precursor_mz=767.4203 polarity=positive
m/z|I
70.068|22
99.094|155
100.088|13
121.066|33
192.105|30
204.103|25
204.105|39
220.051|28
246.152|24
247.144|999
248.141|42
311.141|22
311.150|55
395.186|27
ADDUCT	[2M+Na]+
NEUTRAL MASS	372.2161
FORMULA	C20H28N4O3
FRAGMENTS	311.150 C17H19N4O2+, 247.144 C14H19N2O2+, 121.066 C8H9O+, 99.094 C5H11N2+
NAME	2-(3-methoxyphenyl)-1-(4-{[5-(2-methylpropyl)-1,2,4-oxadiazol-3-yl]methyl}piperazin-1-yl)ethan-1-one
SMILES	COc1cccc(CC(=O)N2CCN(Cc3noc(CC(C)C)n3)CC2)c1
INSTRUMENT	Bruker timsTOF Pro 2
COLLISION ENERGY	60 eV
CCS	285.5
